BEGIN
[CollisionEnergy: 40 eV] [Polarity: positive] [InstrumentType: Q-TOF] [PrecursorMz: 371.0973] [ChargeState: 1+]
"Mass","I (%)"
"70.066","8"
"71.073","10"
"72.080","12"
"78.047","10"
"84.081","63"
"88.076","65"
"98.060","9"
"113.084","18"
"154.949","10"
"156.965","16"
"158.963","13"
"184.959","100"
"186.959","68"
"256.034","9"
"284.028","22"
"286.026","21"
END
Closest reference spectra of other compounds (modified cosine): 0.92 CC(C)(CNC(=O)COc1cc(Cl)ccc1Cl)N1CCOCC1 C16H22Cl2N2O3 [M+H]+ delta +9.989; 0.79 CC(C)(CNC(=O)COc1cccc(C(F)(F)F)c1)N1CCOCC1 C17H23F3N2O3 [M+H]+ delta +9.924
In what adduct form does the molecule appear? [M+H]+
What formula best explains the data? C16H23BrN2O3
Q: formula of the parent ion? C16H24BrN2O3+
Tentative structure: CC(C)(CNC(=O)COc1ccc(Br)cc1)N1CCOCC1
